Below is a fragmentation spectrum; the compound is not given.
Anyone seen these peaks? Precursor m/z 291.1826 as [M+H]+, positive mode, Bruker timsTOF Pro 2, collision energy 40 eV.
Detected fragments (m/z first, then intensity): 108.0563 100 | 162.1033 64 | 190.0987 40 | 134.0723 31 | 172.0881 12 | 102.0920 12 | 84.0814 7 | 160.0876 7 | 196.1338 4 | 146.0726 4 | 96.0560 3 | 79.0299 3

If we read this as [M+H]+, the neutral should be 291.1826 - 1.0073 = 290.1753 Da.
With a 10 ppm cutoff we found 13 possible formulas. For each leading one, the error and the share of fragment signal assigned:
C12H23FN4O3 -0.3 ppm, 100%
C13H27N2O3P -2.1 ppm, 100%
C14H27ClN2O2 -2.7 ppm, 97%
C15H22N4O2 +3.6 ppm, 100%
C8H19FN10O +8.9 ppm, 100%
Parsimony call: C15H22N4O2 (+3.6 ppm, RDBE 7) beats C12H23FN4O3, which covers the fragments equally but needs more heteroatom kinds.
With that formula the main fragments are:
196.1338 C11H18NO2+, loss of C4H5N3
190.0987 C10H12N3O+, loss of C5H11NO
172.0881 C10H10N3+, loss of C5H13NO2
162.1033 C9H12N3+, loss of C6H11NO2
160.0876 C9H10N3+, loss of C6H13NO2
134.0723 C7H8N3+, loss of C8H15NO2
108.0563 C5H6N3+, loss of C10H17NO2
102.0920 C5H12NO+, loss of C10H11N3O
84.0814 C5H10N+, loss of C10H13N3O2; tetrahydropyridinium (piperidine type)
Fragment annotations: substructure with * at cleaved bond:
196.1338 *CCC(CC*)C(=O)N1CCCC1CO
190.0987 *C(=O)C1CCN(c2cnccn2)CC1
162.1033 *C1CCN(c2cnccn2)CC1
160.0876 *C1CCN(c2cnccn2)CC1
The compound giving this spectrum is [(2R)-1-[1-(pyrazin-2-yl)piperidine-4-carbonyl]pyrrolidin-2-yl]methanol, C15H22N4O2, SMILES O=C(C1CCN(c2cnccn2)CC1)N1CCCC1CO.
